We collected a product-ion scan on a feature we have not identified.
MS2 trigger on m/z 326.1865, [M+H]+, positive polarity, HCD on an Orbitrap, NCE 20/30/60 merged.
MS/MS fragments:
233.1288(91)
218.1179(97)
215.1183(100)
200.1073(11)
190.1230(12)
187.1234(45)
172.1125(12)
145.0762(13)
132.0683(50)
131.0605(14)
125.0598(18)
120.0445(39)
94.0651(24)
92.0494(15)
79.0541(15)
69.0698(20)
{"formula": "C19H23N3O2", "smiles": "Nc1ccccc1NC(=O)CCCCCC(=O)Nc1ccccc1"}
